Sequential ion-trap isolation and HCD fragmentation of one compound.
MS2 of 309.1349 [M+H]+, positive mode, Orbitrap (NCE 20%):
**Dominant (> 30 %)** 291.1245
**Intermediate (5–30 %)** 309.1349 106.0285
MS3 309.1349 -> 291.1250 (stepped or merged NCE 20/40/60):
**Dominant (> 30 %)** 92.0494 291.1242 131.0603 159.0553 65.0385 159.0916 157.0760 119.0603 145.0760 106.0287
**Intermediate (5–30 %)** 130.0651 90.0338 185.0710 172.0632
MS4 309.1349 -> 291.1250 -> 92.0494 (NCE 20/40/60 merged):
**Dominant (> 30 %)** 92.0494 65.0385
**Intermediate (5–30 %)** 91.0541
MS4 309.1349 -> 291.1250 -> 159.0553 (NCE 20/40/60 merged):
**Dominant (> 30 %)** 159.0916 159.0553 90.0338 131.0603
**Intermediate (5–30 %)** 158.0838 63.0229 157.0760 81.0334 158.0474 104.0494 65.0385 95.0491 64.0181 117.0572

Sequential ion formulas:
C17H17N4O2+ -(H2O)-> C17H15N4O+
Give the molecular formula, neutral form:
C17H16N4O2
Which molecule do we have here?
nifenazone
Enter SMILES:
n1(-c2ccccc2)c(=O)c(NC(=O)c2cccnc2)c(C)n1C
